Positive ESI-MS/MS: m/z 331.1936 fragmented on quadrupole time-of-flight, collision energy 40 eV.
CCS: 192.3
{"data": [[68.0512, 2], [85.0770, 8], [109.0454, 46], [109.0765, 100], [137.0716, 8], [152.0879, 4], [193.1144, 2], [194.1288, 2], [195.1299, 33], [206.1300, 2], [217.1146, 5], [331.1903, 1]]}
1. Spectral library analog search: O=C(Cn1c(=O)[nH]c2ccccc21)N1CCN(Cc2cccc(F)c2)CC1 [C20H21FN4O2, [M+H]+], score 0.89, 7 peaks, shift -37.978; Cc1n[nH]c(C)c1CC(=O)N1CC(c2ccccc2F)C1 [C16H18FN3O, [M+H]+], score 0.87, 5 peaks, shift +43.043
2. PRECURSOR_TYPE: [M+H]+
3. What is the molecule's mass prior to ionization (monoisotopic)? 330.1856
4. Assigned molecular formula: C18H23FN4O
5. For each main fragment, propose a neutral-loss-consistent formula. 217.1146 C13H14FN2+, 195.1299 C11H16FN2+, 152.0879 C9H11FN+, 137.0716 C7H9N2O+, 109.0765 C6H9N2+, 109.0454 C7H6F+, 85.0770 C4H9N2+
6. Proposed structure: Cc1n[nH]c(C)c1CC(=O)N1CCN(Cc2cccc(F)c2)CC1
